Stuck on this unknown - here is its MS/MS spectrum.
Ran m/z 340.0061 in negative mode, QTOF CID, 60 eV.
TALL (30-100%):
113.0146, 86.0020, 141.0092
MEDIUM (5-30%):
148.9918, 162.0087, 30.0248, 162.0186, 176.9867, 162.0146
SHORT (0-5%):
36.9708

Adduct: [M-H]-
Neutral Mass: 341.0138
Precursor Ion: C15H7ClN5OS-
Fragments: 141.0092 C8HN2O-; 113.0146 C7HN2-; 86.0020 C6N-
Formula: C15H8ClN5OS
Rdbe: 14
Groups: amide; nitrile; benzene ring; thiazole; pyrimidine; aryl chloride
Smiles: N#Cc1ccc(NC(=O)c2cnc(-c3ncccn3)s2)cc1Cl
